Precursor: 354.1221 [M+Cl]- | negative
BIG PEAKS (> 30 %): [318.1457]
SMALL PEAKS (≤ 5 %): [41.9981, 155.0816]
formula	C16H21N3O4
fragments	318.1457 C16H20N3O4-
neutral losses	ClH (hydrogen chloride) to 318.1457
groups	amide; methoxy; benzene ring
smiles	o1nc(NC(=O)C(CC)CC)c(-c2ccc(OC)c(OC)c2)n1
name	N-[4-(3,4-dimethoxyphenyl)-1,2,5-oxadiazol-3-yl]-2-ethylbutanamide
instrument	Orbitrap ID-X
collision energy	NCE 15%
